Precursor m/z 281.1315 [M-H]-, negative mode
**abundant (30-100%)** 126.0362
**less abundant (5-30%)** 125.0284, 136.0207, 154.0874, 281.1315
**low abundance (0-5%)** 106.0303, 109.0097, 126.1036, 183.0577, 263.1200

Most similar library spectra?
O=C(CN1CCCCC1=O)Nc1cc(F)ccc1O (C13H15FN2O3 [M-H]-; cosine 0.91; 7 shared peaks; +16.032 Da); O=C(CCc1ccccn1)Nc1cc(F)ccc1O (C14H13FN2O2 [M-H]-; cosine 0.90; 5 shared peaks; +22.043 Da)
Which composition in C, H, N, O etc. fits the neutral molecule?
C14H19FN2O3
SMILES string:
CC(C)CCC(=O)NCC(=O)Nc1cc(F)ccc1O
Instrument:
Bruker timsTOF Pro 2
Which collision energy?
stepped 20/40/60 eV
Collision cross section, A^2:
170.9
